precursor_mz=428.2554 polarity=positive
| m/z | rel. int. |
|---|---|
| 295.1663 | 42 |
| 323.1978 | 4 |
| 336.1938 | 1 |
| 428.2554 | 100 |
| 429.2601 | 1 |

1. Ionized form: [M+H]+
2. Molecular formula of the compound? C25H29N7
3. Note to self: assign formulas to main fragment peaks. 323.1978 C18H23N6+; 295.1663 C16H19N6+
4. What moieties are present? tertiary amine, aniline nitrogen, benzene ring, piperazine, pyrazole, pyrimidine
5. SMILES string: Cc1ccc(Nc2nc(N3CCN(Cc4ccccc4)CC3)nc3c2cnn3C)cc1C
6. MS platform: Orbitrap ID-X
7. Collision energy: NCE 20
